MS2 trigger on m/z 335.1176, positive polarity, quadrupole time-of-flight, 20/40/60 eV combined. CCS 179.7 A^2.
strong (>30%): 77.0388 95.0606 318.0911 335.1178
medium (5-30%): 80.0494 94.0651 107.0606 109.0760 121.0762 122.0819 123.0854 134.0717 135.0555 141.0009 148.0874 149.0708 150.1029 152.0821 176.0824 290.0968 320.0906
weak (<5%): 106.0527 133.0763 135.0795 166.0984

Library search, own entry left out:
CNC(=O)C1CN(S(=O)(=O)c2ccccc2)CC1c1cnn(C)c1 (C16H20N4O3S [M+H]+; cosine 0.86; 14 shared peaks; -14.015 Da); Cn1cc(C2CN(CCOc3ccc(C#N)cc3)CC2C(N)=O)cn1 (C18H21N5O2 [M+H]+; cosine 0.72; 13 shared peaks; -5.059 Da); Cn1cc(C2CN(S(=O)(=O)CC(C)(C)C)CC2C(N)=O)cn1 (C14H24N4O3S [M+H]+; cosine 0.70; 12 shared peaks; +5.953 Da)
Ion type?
[M+H]+
Candidate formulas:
C15H18N4O3S (+1.1 ppm), C16H19N2O4P (+6.2 ppm), C22H19ClO (-6.3 ppm), C12H20Cl2N6O (+8.3 ppm); 76 CHNOPSFCl formulas within 10 ppm
Which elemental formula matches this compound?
C15H18N4O3S
State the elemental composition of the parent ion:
C15H19N4O3S+
What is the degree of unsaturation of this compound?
9
Best-matching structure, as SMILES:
N1(S(=O)(=O)c2ccccc2)CC(C(N)=O)C(c2cnn(C)c2)C1
Name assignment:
(3R,4S)-1-(benzenesulfonyl)-4-(1-methyl-1H-pyrazol-4-yl)pyrrolidine-3-carboxamide
